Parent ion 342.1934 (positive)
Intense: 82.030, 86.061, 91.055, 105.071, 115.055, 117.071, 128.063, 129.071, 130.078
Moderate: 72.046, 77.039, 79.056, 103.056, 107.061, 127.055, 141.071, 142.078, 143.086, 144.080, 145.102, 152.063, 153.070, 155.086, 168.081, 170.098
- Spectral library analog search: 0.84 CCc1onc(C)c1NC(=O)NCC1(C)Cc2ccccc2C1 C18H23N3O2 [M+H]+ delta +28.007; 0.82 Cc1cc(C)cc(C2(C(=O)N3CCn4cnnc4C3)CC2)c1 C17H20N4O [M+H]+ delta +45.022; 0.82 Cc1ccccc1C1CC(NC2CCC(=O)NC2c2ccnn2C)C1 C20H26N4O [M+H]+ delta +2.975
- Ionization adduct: [M+H]+
- Formula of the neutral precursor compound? C18H23N5O2
- Major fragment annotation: 130.078 C10H10+, 115.055 C9H7+, 105.071 C8H9+
- Precursor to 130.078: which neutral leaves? C8H14N5O2
- Fingerprint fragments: 91.055 = benzyl/tropylium
- Please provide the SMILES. Cc1ccccc1C1CCN(C(=O)c2cn(CC(=O)N(C)C)nn2)C1
- Which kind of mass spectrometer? Bruker timsTOF Pro 2
- Which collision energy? 60 eV
- Collision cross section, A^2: 188.1
